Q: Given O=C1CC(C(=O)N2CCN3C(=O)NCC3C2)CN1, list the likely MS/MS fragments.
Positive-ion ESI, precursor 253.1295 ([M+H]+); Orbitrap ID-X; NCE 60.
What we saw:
41.0384 6 <C3H5+>
44.0493 7 <C2H6N+>
55.0176 20 <C3H3O+>
56.0492 40 <C3H6N+>
58.0649 7 <C3H8N+>
82.0284 7 <C4H4NO+>
82.0648 5 <C5H8N+>
84.0440 43 <C4H6NO+>
97.0757 11 <C5H9N2+>
99.0549 12 <C4H7N2O+>
111.0549 32 <C5H7N2O+>
113.0706 8 <C5H9N2O+>
125.0705 11 <C6H9N2O+>
126.0658 14 <C5H8N3O+>
138.0546 7 <C7H8NO2+>
140.0815 32 <C6H10N3O+>
142.0972 100 <C6H12N3O+>
168.0765 6 <C7H10N3O2+>
196.1077 27 <C9H14N3O2+>
224.1028 11 <C10H14N3O3+>
